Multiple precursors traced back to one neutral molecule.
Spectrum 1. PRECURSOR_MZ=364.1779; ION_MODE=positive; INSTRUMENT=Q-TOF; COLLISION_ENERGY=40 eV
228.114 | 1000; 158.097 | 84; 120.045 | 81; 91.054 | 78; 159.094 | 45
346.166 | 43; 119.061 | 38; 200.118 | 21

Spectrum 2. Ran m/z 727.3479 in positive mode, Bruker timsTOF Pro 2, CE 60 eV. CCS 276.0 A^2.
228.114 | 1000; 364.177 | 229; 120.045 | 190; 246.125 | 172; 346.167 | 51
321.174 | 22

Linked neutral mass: 363.1706 from 364.1779 as [M+H]+; 363.1703 from 727.3479 as [2M+H]+
{"formula": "C20H21N5O2", "fragments": "from the [M+H]+ precursor, 346.166 C20H20N5O+, 228.114 C13H14N3O+, 120.045 C7H6NO+, 119.061 C7H7N2+, 91.054 C7H7+", "smiles": "Cc1nc(C(=O)Nc2ccc(C(N)=O)cc2)nn1-c1ccccc1C(C)C"}
